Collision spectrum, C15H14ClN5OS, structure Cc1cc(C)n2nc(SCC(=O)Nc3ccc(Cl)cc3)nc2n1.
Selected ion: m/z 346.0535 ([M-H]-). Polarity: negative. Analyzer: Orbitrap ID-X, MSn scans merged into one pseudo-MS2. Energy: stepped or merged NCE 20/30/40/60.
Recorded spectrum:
272.0707 [100] / 147.0675 [53] <C7H7N4-> / 66.0097 [24] / 151.0068 [23] / 346.0530 [12] <C15H13ClN5OS-> / 105.0458 [8] / 179.0393 [6] <C7H7N4S-> / 146.0595 [3] <C7H6N4-> / 178.0314 [3] / 115.0302 [3] / 219.0344 [3] <C9H7N4OS-> / 135.9960 [3] <C7H3ClN-> / 163.0623 [2] / 65.0144 [2]
